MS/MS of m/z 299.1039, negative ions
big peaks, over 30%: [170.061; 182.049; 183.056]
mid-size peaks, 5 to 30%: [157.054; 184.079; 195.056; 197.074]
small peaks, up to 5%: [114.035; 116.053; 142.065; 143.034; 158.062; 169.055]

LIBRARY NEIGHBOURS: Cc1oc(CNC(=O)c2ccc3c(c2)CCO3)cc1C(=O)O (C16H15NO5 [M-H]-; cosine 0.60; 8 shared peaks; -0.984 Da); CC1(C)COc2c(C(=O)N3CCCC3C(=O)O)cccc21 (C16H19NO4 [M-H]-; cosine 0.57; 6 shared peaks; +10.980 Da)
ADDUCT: [M-H]-
CANDIDATE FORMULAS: C8H18ClFN6O3 (-0.4 ppm), C16H16N2O4 (+0.6 ppm), C11H25ClN2OS2 (+5.0 ppm); 43 CHNOPSFCl formulas within 10 ppm
FORMULA: C16H16N2O4
FRAGMENTS: 183.056 C11H7N2O-, 182.049 C11H6N2O-, 157.054 C10H7NO-
GROUPS: carboxylic acid, amide, methoxy, benzene ring, pyridine
SMILES: COc1ccc2nc(C(=O)N(CC(=O)O)C3CC3)ccc2c1
NAME: 2-[N-cyclopropyl-1-(6-methoxyquinolin-2-yl)formamido]acetic acid
INSTRUMENT: Bruker timsTOF Pro 2
COLLISION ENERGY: 60 eV
CCS: 187.3
